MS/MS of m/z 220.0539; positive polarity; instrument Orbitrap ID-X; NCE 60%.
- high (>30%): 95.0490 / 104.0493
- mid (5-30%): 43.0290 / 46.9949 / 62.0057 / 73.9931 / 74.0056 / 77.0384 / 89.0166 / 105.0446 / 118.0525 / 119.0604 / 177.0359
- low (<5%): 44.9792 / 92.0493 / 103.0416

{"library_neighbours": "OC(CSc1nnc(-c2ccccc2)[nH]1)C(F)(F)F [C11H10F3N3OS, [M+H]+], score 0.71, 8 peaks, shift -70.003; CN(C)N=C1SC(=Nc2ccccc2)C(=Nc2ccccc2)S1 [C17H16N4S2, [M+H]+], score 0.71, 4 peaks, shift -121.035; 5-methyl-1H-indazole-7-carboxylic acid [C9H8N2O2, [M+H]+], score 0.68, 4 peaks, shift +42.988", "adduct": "[M+H]+", "candidate_formulas": "C10H9N3OS (0.0 ppm), C8H11FNO3P (+2.6 ppm), C7H7F2N3O3 (+4.9 ppm); 6 CHNOPSFCl formulas within 5 ppm", "formula": "C10H9N3OS", "smiles": "CSc1nc(=O)c(-c2ccccc2)n[nH]1"}
